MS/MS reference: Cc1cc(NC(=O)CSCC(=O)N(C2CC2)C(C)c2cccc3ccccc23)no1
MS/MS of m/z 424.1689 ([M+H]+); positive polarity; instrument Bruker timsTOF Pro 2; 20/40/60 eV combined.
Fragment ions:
**Abundant (above 30% of base peak)** 155.0862 [C12H11+]
**Less abundant (5-30%)** 144.0482 [C6H10NOS+],153.0705 [C12H9+],154.0777 [C12H10+],172.0433 [C7H10NO2S+],270.0913
**Low abundance (below 5%)** 70.0651 [C4H8N+],99.0558 [C4H7N2O+],115.0547,127.0548 [C10H7+],129.0700 [C10H9+]
CCS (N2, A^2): 195.1
